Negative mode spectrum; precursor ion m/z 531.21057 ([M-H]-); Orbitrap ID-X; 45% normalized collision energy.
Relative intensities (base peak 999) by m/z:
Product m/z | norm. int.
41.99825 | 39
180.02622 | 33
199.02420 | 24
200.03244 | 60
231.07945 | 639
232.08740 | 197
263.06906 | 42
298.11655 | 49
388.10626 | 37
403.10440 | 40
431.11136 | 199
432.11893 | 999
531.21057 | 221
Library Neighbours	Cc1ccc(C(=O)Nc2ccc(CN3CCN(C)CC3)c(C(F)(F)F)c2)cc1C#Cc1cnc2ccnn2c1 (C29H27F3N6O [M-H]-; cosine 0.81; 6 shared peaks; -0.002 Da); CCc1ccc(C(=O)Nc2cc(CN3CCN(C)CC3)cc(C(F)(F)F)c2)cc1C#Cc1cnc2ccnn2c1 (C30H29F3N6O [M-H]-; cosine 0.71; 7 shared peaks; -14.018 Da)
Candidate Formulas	C18H37F4N2O9P (+1.1 ppm), C27H37F4O2PS (-1.8 ppm), C29H27F3N6O (-3.8 ppm), C22H42ClO10P (-4.8 ppm); 206 CHNOPSFCl formulas within 5 ppm
Formula	C29H27F3N6O
Fragments	263.06906 C15H10F3O-; 232.08740 C15H10N3-; 200.03244 C9H5F3NO-; 180.02622 C9H4F2NO-; 41.99825 CNO-
Smiles	Cc1ccc(C(=O)Nc2ccc(CN3CCN(C)CC3)c(C(F)(F)F)c2)cc1C#Cc1cnc2[nH]ncc2c1
